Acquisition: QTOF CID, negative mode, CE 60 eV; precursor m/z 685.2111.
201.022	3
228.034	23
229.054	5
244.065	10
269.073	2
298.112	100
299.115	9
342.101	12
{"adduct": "[2M-H]-", "formula": "C15H21NO6S", "fragments": "342.101 C15H20NO6S-, 298.112 C14H20NO4S-, 244.065 C10H14NO4S-, 229.054 C10H13O4S-, 228.034 C9H10NO4S-", "groups": "carboxylic acid; sulfonamide; benzene ring; pyrrolidine", "smiles": "CCOc1ccc(S(=O)(=O)N2CCC(C(=O)O)C2)cc1OCC"}
